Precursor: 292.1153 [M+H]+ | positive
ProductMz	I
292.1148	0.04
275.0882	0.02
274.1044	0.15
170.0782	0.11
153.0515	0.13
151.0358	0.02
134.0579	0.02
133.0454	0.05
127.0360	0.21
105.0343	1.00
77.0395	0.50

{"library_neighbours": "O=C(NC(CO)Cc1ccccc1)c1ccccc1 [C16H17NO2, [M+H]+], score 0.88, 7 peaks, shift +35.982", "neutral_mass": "291.1071", "candidate_formulas": "C11H13N7O3 (+0.1 ppm), C16H15F2NO2 (+3.2 ppm), C10H18ClN5O3 (-6.2 ppm); 30 CHNOPSFCl formulas within 10 ppm", "formula": "C16H15F2NO2", "smiles": "O=C(NCC(O)Cc1ccc(F)cc1F)c1ccccc1", "name": "N-[3-(2,4-difluorophenyl)-2-hydroxypropyl]benzamide", "instrument": "Bruker timsTOF Pro 2", "collision_energy": "20/40/60 eV combined", "ccs": "164.8"}
